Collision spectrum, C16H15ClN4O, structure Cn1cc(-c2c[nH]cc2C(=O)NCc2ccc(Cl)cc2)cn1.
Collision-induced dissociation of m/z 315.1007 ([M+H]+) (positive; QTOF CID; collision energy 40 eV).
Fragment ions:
mz,intensity,formula
174.0671,47,
159.0437,19,
148.0879,5,
146.0716,5,C8H8N3+
133.0406,15,
125.0163,100,C7H6Cl+
119.0615,6,
89.0395,4,C7H5+
Collision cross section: 178.7
